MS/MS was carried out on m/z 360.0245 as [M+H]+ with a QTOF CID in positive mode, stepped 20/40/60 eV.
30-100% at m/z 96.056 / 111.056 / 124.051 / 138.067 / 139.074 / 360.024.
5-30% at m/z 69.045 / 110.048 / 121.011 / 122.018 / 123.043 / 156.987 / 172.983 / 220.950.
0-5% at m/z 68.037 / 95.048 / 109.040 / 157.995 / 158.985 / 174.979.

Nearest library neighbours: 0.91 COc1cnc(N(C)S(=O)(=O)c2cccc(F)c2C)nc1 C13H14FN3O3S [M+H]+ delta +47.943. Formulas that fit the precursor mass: C13H14ClN3O3S2 (+2.0 ppm), C11H10F5N3OS2 (-3.7 ppm), C8H16Cl2FNO9 (-3.9 ppm), C10H14FNO8S2 (+7.6 ppm); 145 CHNOPSFCl formulas within 10 ppm. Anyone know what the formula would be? C13H14ClN3O3S2. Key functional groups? methoxy; sulfonamide; thioether; benzene ring; pyrimidine; aryl chloride. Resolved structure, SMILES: COc1cnc(N(C)S(=O)(=O)c2ccc(SC)c(Cl)c2)nc1.
